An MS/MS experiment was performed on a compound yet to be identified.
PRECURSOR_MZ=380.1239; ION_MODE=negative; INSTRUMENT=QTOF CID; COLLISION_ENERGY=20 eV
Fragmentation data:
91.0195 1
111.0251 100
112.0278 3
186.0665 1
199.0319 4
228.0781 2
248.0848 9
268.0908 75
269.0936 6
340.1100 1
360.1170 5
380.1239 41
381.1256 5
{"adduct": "[M-H]-", "neutral_mass": "381.1300", "precursor_ion": "C18H17F3N3O3-", "fragments": "360.1170 C18H16F2N3O3-; 268.0908 C12H12F2N3O2-; 111.0251 C6H4FO-", "neutral_losses": "FH (hydrogen fluoride) to 360.1170", "formula": "C18H18F3N3O3", "rdbe": "10", "groups": "urea; benzene ring; pyridine; pyrrolidine; aryl fluoride", "smiles": "c1ccnc(OCC(F)F)c1NC(=O)N1CCC(Oc2cccc(F)c2)C1", "name": "N-[2-(2,2-difluoroethoxy)pyridin-3-yl]-3-(3-fluorophenoxy)pyrrolidine-1-carboxamide"}
